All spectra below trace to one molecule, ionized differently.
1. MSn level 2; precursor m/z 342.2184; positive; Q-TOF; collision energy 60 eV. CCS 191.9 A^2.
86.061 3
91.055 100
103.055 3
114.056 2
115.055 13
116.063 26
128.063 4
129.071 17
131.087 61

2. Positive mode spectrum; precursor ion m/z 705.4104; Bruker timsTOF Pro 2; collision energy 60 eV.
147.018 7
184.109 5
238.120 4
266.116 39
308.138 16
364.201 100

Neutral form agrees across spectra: 341.2111 from 342.2184 as [M+H]+; 341.2106 from 705.4104 as [2M+Na]+.
Molecular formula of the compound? C20H27N3O2
Which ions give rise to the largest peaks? from the [2M+Na]+ precursor, 364.201 C20H27N3NaO2+, 308.138 C16H19N3NaO2+, 238.120 C14H17NNaO+, 184.109 C11H15NNa+, 147.018 C5H4N2NaO2+
Connectivity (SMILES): CN(C(=O)CCc1nc(C(C)(C)C)no1)C1CCc2ccccc2C1
